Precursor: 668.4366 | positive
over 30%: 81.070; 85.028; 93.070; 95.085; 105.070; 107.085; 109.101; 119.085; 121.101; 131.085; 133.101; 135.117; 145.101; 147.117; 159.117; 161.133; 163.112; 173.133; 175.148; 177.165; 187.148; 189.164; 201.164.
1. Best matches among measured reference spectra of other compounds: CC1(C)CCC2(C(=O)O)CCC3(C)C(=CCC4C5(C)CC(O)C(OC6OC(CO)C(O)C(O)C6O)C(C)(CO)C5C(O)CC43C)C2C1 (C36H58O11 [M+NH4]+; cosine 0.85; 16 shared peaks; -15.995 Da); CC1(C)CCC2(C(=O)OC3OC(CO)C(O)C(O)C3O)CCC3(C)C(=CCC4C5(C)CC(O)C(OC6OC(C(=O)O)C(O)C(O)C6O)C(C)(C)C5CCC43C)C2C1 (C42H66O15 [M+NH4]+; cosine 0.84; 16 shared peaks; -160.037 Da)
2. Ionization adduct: [M+NH4]+
3. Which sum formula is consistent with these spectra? C36H58O10
4. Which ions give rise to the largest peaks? 201.164 C15H21+, 145.101 C11H13+, 133.101 C10H13+, 119.085 C9H11+, 107.085 C8H11+
5. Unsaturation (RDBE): 8
6. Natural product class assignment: Terpenoids > Triterpenoids
7. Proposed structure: CC1(C)CCC2(C(=O)OC3OC(CO)C(O)C(O)C3O)CCC3(C)C(=CCC4C5(C)CC(O)C(O)C(C)(C)C5CCC43C)C2C1O
8. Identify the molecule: Arjunetin
9. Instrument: Orbitrap ID-X
10. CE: 60% (normalized)
